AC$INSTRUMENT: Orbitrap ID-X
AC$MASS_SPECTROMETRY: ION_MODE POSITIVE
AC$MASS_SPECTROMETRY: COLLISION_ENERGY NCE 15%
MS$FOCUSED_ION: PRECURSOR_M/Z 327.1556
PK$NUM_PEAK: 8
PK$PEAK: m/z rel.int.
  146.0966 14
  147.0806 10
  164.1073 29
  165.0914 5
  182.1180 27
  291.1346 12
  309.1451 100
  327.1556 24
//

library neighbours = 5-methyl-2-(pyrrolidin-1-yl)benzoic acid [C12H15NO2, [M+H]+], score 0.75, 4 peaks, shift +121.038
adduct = [M+H]+
formula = C15H22N2O6
fragments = 309.1451 C15H21N2O5+, 291.1346 C15H19N2O4+, 182.1180 C10H16NO2+, 164.1073 C10H14NO+, 146.0966 C10H12N+
class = Amino acids, peptides, and analogues
smiles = CC(NC(=O)C(N)CC(O)C(=O)O)C(O)C12CC1CC=CC2=O
